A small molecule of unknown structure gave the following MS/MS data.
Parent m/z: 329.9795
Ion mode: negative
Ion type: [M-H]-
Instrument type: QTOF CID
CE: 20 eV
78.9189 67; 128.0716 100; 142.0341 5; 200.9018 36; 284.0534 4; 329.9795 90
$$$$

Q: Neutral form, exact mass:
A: 330.9878
Q: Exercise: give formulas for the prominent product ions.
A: 200.9018 C6H2BrOS-; 128.0716 C6H10NO2-; 78.9189 Br-
Q: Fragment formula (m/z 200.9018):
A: C6H2BrOS-
Q: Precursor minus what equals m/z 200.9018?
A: C6H11NO2
Q: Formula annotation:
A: C12H14BrNO3S
Q: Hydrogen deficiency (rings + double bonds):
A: 6
Q: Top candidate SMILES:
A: O=C(O)C1CCN(C(=O)Cc2ccc(Br)s2)CC1
